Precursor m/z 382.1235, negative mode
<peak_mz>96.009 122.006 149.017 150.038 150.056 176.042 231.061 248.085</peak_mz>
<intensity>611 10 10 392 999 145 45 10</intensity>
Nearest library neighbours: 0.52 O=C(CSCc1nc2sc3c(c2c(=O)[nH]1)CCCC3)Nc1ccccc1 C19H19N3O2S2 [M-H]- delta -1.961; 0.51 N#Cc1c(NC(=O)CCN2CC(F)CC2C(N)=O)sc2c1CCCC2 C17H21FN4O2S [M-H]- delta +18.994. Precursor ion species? [M-H]-. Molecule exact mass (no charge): 383.1304. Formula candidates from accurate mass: C20H21N3O3S (+1.1 ppm), C14H26ClN3O5S (+6.8 ppm), C17H17N7O4 (-8.9 ppm), C14H19FN7O3P (+9.6 ppm); 113 CHNOPSFCl formulas within 10 ppm. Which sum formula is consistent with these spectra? C20H21N3O3S. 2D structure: CC(C(=O)Nc1sc2c(c1C#N)CCCC2)N1C(=O)C2CC=CCC2C1=O. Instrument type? Bruker timsTOF Pro 2. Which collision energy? 60 eV. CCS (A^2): 192.9.
